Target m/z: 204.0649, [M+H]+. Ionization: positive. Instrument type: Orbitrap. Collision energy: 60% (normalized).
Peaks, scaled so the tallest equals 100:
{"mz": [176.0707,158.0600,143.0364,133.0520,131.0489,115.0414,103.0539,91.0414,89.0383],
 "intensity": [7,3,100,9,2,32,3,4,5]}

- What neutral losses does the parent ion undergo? CO (carbon monoxide) to 176.0707, CH2O2 (formic acid (or H2O + CO)) to 158.0600
- Suggest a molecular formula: C11H9NO3
- Structure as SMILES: COc1nc(C(=O)O)cc2ccccc12
